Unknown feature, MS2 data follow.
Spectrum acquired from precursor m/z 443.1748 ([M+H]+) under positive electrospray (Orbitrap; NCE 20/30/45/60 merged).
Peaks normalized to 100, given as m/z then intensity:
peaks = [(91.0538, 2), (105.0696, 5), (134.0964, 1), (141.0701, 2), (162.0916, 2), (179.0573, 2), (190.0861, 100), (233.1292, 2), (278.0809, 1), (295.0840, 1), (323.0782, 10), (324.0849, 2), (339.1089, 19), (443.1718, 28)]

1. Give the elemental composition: C22H26N4O4S
2. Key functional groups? amide; aniline nitrogen; sulfonamide; benzene ring; morpholine
3. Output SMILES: O=C(NCCN1c2ccccc2N(C2CC2)S1(=O)=O)c1ccc(N2CCOCC2)cc1
